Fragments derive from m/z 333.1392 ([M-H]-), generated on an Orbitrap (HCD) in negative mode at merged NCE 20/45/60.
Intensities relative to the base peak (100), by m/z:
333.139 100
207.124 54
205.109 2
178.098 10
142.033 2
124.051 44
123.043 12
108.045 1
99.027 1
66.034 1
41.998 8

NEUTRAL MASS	334.1463
PRECURSOR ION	C16H21N4O2S-
FRAGMENTS	207.124 C10H15N4O-; 178.098 C9H12N3O-; 124.051 C5H6N3O-; 123.043 C5H5N3O-; 41.998 CNO-
DIAGNOSTIC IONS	41.998 = cyanate
FORMULA	C16H22N4O2S
RDBE	8
GROUPS	amide; thioether; piperidine
SMILES	O=C(N1CCC(n2nc(C3CC3)[nH]c2=O)CC1)C12CSC(C1)C2
